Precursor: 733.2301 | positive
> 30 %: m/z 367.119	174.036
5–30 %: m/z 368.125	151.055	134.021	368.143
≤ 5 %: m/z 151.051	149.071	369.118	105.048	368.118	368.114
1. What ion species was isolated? [2M+H]+
2. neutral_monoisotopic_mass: 366.1128
3. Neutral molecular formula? C19H15FN4O3
4. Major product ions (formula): 149.071 C8H9N2O+
5. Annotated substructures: amide, benzene ring, pyridine, pyrrolidine, aryl fluoride
6. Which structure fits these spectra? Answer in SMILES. NC(=O)c1ncoc1C1C2CC1N(C(=O)c1cnc3ccc(F)cc3c1)C2
7. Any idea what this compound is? 5-[2-(6-fluoroquinoline-3-carbonyl)-2-azabicyclo[2.1.1]hexan-5-yl]-1,3-oxazole-4-carboxamide
8. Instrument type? Bruker timsTOF Pro 2
9. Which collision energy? stepped 20/40/60 eV
10. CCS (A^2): 259.9
